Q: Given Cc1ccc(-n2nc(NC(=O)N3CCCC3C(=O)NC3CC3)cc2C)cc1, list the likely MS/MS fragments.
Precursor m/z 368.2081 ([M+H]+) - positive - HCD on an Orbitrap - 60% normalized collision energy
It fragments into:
[69.0083,4]
[70.0650,100]
[130.0650,3]
[131.0729,22]
[144.0806,18]
[145.0759,50]
[146.0963,18]
[147.0916,14]
[155.1174,2]
[156.0681,6]
[159.0917,4]
[169.0762,3]
[171.0918,15]
[172.0871,2]
[174.0662,20]
[214.0976,65]
